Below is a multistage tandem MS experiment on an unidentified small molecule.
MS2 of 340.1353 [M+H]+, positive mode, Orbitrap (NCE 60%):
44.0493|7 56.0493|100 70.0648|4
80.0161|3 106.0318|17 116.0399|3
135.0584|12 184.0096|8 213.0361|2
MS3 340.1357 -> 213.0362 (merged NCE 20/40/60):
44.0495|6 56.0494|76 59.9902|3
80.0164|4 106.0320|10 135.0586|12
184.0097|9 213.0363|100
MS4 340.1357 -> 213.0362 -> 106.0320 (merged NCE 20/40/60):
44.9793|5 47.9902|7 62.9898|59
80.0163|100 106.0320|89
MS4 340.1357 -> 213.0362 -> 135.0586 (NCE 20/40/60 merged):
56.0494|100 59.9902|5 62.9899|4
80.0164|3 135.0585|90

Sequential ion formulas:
C12H26N3O4S2+ -(C7H13NO)-> C5H13N2O3S2+ -(C2H5NO2S)-> C3H8NOS+
C12H26N3O4S2+ -(C7H13NO)-> C5H13N2O3S2+ -(CH2O2S)-> C4H11N2OS+
formula	C12H25N3O4S2
smiles	CCC(C)(C)CNC(=O)N1CCS(=O)(=NS(C)(=O)=O)CC1
